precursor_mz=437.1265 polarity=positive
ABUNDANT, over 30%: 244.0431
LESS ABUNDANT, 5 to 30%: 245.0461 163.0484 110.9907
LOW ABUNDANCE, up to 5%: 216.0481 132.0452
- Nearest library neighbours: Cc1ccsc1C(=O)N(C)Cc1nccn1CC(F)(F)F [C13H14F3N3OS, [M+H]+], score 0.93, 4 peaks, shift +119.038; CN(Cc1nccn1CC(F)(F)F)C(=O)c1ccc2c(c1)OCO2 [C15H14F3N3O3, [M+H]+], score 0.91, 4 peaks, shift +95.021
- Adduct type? [M+H]+
- Neutral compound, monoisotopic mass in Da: 436.1181
- Formulas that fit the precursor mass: C14H19ClF2N8O4 (+1.5 ppm), C20H19F3N4O2S (+2.6 ppm), C15H20ClF3N8S (+4.6 ppm), C10H14F6N10O3 (+8.6 ppm), C24H19F2N2O2P (+9.2 ppm); 270 CHNOPSFCl formulas within 10 ppm
- MolecularFormula: C20H19F3N4O2S
- Assign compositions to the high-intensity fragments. 244.0431 C13H10NO2S+, 163.0484 C6H6F3N2+
- Proposed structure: FC(F)(F)Cn1ccnc1CN(C)C(=O)c1ccc(CNC(=O)c2cccs2)cc1
- MS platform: Bruker timsTOF Pro 2
- Which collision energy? 40 eV
- Collision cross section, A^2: 193.4
